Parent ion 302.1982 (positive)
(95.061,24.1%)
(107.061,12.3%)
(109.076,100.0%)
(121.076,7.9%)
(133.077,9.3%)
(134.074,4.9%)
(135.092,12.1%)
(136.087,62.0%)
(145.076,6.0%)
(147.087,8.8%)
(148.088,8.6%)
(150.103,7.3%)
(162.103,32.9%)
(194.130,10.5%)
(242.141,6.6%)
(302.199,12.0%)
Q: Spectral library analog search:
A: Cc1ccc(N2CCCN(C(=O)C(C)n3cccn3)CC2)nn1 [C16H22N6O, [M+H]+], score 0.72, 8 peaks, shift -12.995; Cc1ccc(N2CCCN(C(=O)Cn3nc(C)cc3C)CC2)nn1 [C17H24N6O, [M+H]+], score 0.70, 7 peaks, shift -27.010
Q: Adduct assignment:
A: [M+H]+
Q: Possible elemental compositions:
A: C16H23N5O (+2.2 ppm), C15H28ClN3O (-3.9 ppm), C10H25F2N5O3 (-5.4 ppm), C15H27NO5 (+6.6 ppm), C13H27N5OS (-9.0 ppm); 10 CHNOPSFCl formulas within 10 ppm
Q: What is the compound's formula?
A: C16H23N5O
Q: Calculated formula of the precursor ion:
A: C16H24N5O+
Q: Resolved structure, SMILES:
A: COCC1CN(c2nc(C)cnc2C)CC1c1cnn(C)c1
Q: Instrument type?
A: Bruker timsTOF Pro 2
Q: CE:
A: 40 eV
Q: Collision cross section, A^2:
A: 180.0
